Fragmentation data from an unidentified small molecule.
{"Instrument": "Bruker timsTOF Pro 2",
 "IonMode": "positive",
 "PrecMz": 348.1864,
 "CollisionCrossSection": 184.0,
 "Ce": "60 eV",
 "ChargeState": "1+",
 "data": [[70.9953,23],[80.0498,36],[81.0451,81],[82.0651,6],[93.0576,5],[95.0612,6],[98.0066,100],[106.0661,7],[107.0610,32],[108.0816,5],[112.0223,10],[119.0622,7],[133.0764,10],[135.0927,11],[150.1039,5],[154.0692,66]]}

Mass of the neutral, [M+H]+ basis: 348.1864 - 1.0073 = 347.1791 Da
Mass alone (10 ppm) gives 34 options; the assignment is C17H25N5OS, error +3.3 ppm, RDBE 8.
My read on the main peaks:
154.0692 C8H12NS+, loss of C9H14N4O
135.0927 C8H11N2+, loss of C9H15N3OS
133.0764 C8H9N2+, loss of C9H17N3OS
107.0610 C6H7N2+, loss of C11H19N3OS
106.0661 C7H8N+, loss of C10H18N4OS
98.0066 C4H4NS+, loss of C13H22N4O
82.0651 C5H8N+, loss of C12H18N4OS
81.0451 C4H5N2+, loss of C13H21N3OS
80.0498 C5H6N+, loss of C12H20N4OS
Fragmentation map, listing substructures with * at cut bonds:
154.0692 *Cc1csc(C(C)(C)C)n1
135.0927 *CCCCC(*)c1cn[nH]c1
133.0764 *CCCCC(*)c1cn[nH]c1
107.0610 *CCC(*)c1cn[nH]c1
Solution: N-[(2-tert-butyl-1,3-thiazol-4-yl)methyl]-2-(1H-pyrazol-4-yl)piperidine-1-carboxamide (C17H25N5OS), SMILES CC(C)(C)c1nc(CNC(=O)N2CCCCC2c2cn[nH]c2)cs1.
Remember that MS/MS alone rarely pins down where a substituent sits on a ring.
